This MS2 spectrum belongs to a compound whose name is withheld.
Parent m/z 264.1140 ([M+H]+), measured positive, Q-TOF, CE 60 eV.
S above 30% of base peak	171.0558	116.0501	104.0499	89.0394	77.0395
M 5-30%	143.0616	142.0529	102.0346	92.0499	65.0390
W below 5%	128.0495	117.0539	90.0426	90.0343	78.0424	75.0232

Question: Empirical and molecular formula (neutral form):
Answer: C16H13N3O
Question: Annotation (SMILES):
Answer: O=C(Nc1ccccc1)c1cn(-c2ccccc2)cn1
